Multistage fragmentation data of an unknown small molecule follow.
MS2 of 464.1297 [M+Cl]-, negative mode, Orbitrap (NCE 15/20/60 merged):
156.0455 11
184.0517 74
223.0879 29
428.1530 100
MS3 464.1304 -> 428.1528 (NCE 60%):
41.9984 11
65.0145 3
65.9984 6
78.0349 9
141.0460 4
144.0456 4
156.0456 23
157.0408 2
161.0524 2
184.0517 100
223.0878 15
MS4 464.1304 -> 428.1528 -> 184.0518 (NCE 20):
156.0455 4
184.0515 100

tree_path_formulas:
C24H20ClFN5O2- -(ClH)-> C24H19FN5O2- -(C14H13FN2O)-> C10H6N3O-
formula: C24H20FN5O2
smiles: CC(NC(=O)c1cn[nH]c1-c1ccccc1F)c1ccc(NC(=O)c2ccncc2)cc1
